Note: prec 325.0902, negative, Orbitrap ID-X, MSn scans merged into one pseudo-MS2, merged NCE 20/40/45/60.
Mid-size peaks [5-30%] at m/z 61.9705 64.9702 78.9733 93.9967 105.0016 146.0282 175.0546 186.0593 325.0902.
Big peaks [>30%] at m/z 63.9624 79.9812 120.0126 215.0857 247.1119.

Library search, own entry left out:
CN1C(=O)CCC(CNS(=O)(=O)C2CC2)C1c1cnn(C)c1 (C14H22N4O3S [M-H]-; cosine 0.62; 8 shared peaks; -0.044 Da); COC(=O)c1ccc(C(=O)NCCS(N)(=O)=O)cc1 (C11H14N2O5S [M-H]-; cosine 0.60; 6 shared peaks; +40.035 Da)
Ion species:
[M-H]-
Neutral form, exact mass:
326.0970
Possible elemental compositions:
C9H16F2N6O3S (+0.6 ppm), C11H22N2O5S2 (+1.4 ppm), C12H24ClN2O2PS (-3.0 ppm); 36 CHNOPSFCl formulas within 5 ppm
Which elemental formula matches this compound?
C11H22N2O5S2
Fragment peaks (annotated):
247.1119 C10H19N2O3S-; 215.0857 C9H15N2O2S-; 63.9624 O2S-
Write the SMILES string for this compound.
COC1(CNS(=O)(=O)C2CC2)CCN(S(C)(=O)=O)CC1
